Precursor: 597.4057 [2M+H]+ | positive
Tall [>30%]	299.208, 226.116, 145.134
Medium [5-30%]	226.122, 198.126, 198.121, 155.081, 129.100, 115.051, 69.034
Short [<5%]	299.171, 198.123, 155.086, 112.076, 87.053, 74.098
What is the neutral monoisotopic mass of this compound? 298.2005. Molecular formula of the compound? C14H26N4O3. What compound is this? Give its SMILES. CCC(C)NC(=O)C(C)NC(=O)NCCNC(=O)C1CC1. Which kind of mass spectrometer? Bruker timsTOF Pro 2. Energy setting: 20/40/60 eV combined.
